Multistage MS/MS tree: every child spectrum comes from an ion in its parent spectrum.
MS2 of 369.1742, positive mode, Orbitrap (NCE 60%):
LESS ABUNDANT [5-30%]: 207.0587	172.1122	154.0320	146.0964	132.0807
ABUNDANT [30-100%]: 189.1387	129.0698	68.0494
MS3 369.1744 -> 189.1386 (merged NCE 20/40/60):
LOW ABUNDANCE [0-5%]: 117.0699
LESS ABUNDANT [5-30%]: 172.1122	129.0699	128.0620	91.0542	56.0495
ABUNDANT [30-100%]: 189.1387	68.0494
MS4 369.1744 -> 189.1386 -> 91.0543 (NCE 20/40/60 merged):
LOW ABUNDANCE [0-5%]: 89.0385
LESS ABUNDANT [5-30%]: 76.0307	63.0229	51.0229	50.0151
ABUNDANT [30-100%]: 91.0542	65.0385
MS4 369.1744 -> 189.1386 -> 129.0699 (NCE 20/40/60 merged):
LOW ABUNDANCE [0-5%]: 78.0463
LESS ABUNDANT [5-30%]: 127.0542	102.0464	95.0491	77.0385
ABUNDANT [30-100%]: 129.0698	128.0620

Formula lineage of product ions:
C20H25N4OS+ -(C8H8N2OS)-> C12H17N2+ -(C5H10N2)-> C7H7+
C20H25N4OS+ -(C8H8N2OS)-> C12H17N2+ -(C2H8N2)-> C10H9+
ADDUCT	[M+H]+
FORMULA	C20H24N4OS
SMILES	Cc1sc2nc(C(C)N3CC(N)C(c4ccccc4)C3)[nH]c(=O)c2c1C
